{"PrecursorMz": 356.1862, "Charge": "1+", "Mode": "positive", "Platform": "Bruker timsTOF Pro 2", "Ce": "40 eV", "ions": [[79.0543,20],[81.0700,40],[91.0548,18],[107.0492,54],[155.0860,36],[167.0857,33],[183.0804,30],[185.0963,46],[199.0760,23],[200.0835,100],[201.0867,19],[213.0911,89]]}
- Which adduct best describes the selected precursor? [M+H]+
- Monoisotopic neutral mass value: 355.1784
- Major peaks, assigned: 213.0911 C14H13O2+, 200.0835 C13H12O2+, 107.0492 C7H7O+
- Composition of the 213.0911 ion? C14H13O2+
- Which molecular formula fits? C21H25NO4
- Anyone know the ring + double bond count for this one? 10
- Output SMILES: Cc1ccc(Oc2ccc(OCC(=O)NC3CCC(O)CC3)cc2)cc1
- Putative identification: N-(4-hydroxycyclohexyl)-2-[4-(4-methylphenoxy)phenoxy]acetamide
